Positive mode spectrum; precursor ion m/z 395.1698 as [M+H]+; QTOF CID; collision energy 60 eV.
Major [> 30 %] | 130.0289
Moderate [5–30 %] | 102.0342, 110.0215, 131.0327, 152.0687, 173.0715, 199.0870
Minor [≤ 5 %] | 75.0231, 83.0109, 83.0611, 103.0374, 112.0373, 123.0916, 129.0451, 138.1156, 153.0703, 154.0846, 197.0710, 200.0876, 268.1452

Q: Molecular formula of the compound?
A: C19H21F3N4O2
Q: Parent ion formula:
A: C19H22F3N4O2+
Q: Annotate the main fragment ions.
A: 199.0870 C12H11N2O+; 152.0687 C6H9F3N+; 130.0289 C8H4NO+; 110.0215 C3H3F3N+; 102.0342 C7H4N+
Q: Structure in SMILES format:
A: N#Cc1ccccc1C(=O)N1CCN(C2CCCN(CC(F)(F)F)C2=O)CC1
